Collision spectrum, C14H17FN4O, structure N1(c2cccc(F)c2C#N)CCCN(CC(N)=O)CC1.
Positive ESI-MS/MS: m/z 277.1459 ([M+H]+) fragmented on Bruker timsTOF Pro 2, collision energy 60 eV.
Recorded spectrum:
147.036 [1.000] C8H4FN2+
127.030 [0.443] C8H3N2+
155.036 [0.346]
172.056 [0.300] C11H7FN+
120.025 [0.298] C7H3FN+
100.018 [0.279] C7H2N+
163.067 [0.171] C9H8FN2+
122.041 [0.159] C7H5FN+
